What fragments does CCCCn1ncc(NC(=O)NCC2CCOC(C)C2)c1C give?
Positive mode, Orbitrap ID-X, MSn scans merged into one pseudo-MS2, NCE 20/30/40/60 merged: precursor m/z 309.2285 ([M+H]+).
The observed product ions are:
intense [above 30% of base peak]	124.0504 [C5H6N3O+] 154.1337 [C8H16N3+] 180.1131 [C9H14N3O+] 309.2285 [C16H29N4O2+]
moderate [5-30%]	57.0697 [C4H9+] 81.0445 [C4H5N2+] 95.0854 [C7H11+] 130.1226 [C7H16NO+]
